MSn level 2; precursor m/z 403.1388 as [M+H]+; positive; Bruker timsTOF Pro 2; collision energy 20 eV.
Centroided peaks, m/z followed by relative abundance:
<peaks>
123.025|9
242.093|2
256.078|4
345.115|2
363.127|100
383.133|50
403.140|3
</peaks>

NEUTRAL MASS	402.1304
FRAGMENTS	383.133 C20H17F2N4O2+; 363.127 C20H16FN4O2+; 256.078 C15H11FNO2+
FORMULA	C20H17F3N4O2
RDBE	13
GROUPS	amide, benzene ring, pyrazole, aryl fluoride
NAME	N-[3-(difluoromethyl)-5-methyl-1H-pyrazol-4-yl]-3-(2-fluorobenzamido)-4-methylbenzamide
SMILES	Cc1ccc(C(=O)Nc2c(C(F)F)n[nH]c2C)cc1NC(=O)c1ccccc1F
